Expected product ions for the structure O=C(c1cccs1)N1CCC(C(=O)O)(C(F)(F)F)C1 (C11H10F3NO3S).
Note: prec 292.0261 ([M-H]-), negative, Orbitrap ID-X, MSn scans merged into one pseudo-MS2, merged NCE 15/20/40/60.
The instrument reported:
dominant, over 30%: 248.0356 [C10H9F3NOS-]; 208.0234 [C10H7FNOS-]; 82.9959 [C4H3S-]. intermediate, 5 to 30%: 228.0297 [C10H8F2NOS-]; 188.0174 [C10H6NOS-]; 180.0287; 160.0225 [C9H6NS-]; 158.0069 [C9H4NS-]; 126.0017 [C5H4NOS-]; 109.0270 [C4H4F3-]; 68.9956 [CF3-]; 62.9882; 56.9802; 41.9983 [CNO-]. minor, up to 5%: 162.0381 [C9H8NS-]; 144.0265 [C6H4F2NO-].
